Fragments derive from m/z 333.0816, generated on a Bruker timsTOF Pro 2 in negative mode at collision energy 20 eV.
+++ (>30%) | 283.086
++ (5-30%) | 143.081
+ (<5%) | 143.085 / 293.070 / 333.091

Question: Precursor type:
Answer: [M-H]-
Question: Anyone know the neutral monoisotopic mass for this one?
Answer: 334.0896
Question: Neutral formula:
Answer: C14H17ClF2N2O3
Question: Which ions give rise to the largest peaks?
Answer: 283.086 C13H16ClN2O3-; 143.081 C6H11N2O2-
Question: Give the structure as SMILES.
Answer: COC1CNC(C(=O)NCc2cc(Cl)ccc2OC(F)F)C1
